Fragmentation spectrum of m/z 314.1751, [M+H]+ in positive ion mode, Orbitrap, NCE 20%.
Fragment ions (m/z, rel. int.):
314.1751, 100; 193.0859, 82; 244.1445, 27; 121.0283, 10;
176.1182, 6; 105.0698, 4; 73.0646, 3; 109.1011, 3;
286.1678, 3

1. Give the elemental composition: C19H23NO3
2. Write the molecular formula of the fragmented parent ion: C19H24NO3+
3. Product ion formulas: 193.0859 C11H13O3+; 121.0283 C7H5O2+; 109.1011 C8H13+; 105.0698 C8H9+; 73.0646 C4H9O+
4. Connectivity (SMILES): CCOCCOc1ccc(C(=O)NCCc2ccccc2)cc1
